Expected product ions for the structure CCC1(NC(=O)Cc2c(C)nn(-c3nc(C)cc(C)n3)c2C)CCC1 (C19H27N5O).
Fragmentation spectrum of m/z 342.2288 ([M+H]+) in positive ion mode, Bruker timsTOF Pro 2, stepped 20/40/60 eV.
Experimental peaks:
intense (30-100%)	342.231 / 215.130
moderate (5-30%)	260.152 / 174.104 / 243.125
faint (0-5%)	188.120 / 198.103 / 107.061 / 201.114
Collision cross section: 192.3
